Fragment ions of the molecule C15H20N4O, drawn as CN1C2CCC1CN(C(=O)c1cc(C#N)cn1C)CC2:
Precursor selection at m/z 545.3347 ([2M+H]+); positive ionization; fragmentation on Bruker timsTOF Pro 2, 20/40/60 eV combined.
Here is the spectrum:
- large (> 30 %): 273.1712,133.0409
- medium (5–30 %): 111.0577,98.0958
